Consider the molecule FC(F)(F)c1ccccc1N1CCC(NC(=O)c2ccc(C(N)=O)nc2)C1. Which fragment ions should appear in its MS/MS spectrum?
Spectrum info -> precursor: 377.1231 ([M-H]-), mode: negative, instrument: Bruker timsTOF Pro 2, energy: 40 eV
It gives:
(78.0340, 0.03)
(121.0409, 1.00)
(160.0378, 0.06)
(163.0515, 0.04)
(204.0784, 0.06)
Ion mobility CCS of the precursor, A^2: 188.7
